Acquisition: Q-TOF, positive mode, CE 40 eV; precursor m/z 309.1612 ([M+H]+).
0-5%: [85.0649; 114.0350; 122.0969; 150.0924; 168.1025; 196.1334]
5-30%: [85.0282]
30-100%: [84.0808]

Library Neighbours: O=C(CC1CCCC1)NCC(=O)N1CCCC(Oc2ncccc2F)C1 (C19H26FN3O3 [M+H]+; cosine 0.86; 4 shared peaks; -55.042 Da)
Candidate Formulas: C16H21FN2O3 (+1.0 ppm), C18H25ClO2 (-1.2 ppm), C11H25ClN6S (-3.5 ppm), C12H17FN8O (+9.7 ppm); 27 CHNOPSFCl formulas within 10 ppm
Formula: C16H21FN2O3
Precursor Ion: C16H22FN2O3+
Diagnostic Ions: 84.0808 = tetrahydropyridinium (piperidine type)
Smiles: CCOC1CC1C(=O)N1CCCC(Oc2ncccc2F)C1
Name: 2-{[1-(2-ethoxycyclopropanecarbonyl)piperidin-3-yl]oxy}-3-fluoropyridine
